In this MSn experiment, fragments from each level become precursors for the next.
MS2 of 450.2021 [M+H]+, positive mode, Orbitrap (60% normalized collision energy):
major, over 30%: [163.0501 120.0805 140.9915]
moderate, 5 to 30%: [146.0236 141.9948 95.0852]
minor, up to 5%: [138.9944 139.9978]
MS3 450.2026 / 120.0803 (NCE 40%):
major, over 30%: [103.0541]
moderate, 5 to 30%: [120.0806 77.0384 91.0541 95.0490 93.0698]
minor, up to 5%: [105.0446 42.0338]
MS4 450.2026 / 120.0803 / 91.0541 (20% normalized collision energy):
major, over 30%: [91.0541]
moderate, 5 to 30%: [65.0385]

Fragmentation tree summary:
C25H28N3O5+, minus C17H18N2O5 gives C8H10N+, minus CH3N gives C7H7+
1. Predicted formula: C25H27N3O5
2. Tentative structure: O=C(NC(Cc1ccccc1)C(=O)O)C1CCC(Cn2c(=O)[nH]c3ccccc3c2=O)CC1
